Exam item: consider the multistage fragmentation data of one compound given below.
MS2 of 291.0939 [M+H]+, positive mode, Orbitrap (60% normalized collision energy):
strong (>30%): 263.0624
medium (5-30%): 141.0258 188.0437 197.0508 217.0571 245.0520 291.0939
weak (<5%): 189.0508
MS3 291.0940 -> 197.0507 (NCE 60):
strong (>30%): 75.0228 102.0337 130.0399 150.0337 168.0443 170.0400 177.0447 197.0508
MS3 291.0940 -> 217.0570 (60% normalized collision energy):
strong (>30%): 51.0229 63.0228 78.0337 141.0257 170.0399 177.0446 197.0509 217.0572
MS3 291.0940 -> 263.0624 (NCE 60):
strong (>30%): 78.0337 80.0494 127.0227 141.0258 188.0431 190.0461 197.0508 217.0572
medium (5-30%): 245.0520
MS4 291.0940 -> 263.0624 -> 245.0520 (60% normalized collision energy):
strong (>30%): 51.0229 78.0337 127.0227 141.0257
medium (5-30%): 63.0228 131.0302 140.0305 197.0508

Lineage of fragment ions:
C15H13F2N2O2+ -(C3H7FO2)-> C12H6FN2+
C15H13F2N2O2+ -(C3H6O2)-> C12H7F2N2+
C15H13F2N2O2+ -(C2H4)-> C13H9F2N2O2+ -(H2O)-> C13H7F2N2O+
1. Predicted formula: C15H12F2N2O2
2. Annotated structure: C12CCC(C1)c1c2c(C(=O)O)nn1-c1ccc(F)cc1F
